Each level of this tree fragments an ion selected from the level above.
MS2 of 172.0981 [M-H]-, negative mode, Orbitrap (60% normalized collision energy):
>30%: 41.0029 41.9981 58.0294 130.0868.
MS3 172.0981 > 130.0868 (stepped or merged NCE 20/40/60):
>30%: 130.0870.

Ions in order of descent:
C8H14NO3- -(C2H2O)-> C6H12NO2-
formula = C8H15NO3
class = Carboxylic acids and derivatives / Amino acids, peptides, and analogues
np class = Amino acids and Peptides > Small peptides
smiles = CC(=O)NC(CC(C)C)C(=O)O
name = N-Acetyl-L-leucine
